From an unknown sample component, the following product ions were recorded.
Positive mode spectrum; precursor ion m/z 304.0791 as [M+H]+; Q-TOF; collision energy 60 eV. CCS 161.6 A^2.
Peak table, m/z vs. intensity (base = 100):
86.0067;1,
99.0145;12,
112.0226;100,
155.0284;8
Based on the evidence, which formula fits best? C11H17N3O3S2
Detected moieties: sulfone, urea, thiazole
Structure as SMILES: CC1CS(=O)(=O)CCN1C(=O)NCCc1nccs1
